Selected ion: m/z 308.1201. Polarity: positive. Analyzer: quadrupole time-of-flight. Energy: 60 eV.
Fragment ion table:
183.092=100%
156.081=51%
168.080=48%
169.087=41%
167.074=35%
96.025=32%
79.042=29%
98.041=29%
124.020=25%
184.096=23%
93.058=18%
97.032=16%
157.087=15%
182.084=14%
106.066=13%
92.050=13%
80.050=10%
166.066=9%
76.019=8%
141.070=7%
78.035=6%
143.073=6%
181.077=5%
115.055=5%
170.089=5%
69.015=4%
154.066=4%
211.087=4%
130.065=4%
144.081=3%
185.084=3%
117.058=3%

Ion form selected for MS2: [M+H]+
Neutral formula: C18H14FN3O
Structure, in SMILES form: O=C(Nc1ccc(Cc2ccncc2)cc1)c1ccncc1F
